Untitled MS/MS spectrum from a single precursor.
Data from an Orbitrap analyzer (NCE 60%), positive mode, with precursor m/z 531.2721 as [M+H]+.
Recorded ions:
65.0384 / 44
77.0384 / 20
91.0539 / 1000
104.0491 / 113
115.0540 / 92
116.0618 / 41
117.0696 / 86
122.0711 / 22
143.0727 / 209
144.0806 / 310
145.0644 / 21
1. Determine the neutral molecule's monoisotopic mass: 530.2655
2. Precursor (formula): C30H31N10+
3. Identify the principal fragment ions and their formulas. 91.0539 C7H7+
4. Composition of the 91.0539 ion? C7H7+
5. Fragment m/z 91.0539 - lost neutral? C23H24N10
6. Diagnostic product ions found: 91.0539 = benzyl/tropylium, 77.0384 = phenyl
7. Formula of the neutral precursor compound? C30H30N10
8. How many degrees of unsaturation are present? 21
9. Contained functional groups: tertiary amine, benzene ring
10. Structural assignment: c1ccc(Cn2cc(CN(Cc3cn(Cc4ccccc4)nn3)Cc3cn(Cc4ccccc4)nn3)nn2)cc1
